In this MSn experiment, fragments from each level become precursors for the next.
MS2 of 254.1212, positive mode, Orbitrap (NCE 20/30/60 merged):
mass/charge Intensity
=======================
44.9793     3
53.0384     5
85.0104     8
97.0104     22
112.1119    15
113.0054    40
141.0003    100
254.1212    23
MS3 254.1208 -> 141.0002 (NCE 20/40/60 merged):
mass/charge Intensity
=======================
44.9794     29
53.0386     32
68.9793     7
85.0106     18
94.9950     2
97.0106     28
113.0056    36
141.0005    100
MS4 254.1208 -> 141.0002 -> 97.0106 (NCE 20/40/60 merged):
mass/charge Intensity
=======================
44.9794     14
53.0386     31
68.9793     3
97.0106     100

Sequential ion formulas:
C13H20NO2S+ -(C7H15N)-> C6H5O2S+ -(CO2)-> C5H5S+
Precursor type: [M+H]+. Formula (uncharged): C13H19NO2S. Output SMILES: CC1CCCC(C)N1Cc1ccc(C(=O)O)s1.
